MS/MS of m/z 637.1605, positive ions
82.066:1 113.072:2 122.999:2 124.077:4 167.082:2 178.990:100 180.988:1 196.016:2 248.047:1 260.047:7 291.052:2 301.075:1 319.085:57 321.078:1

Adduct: [2M+H]+
Neutral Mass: 318.0771
Formula: C16H15ClN2O3
Fragments: 319.085 C16H16ClN2O3+; 260.047 C14H11ClNO2+; 178.990 C9H4ClO2+; 124.077 C7H10NO+
Groups: amide, lactam, benzene ring, pyrrolidine, furan, aryl chloride
Smiles: O=C1CCC2(CCN(C(=O)c3oc4ccccc4c3Cl)C2)N1
Instrument: Bruker timsTOF Pro 2
Collision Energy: 60 eV
Ccs: 220.0
